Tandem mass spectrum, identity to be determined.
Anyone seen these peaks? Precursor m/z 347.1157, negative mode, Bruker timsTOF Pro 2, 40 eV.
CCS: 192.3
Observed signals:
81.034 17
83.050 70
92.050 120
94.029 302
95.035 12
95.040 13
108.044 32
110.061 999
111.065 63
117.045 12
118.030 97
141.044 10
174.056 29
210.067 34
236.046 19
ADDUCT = [M-H]-
FORMULA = C19H16N4O3
SMILES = CN(Cc1ccco1)C(=O)Nc1ccc(Oc2cccc(C#N)c2)nc1
NAME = 1-[6-(3-cyanophenoxy)pyridin-3-yl]-3-[(furan-2-yl)methyl]-3-methylurea
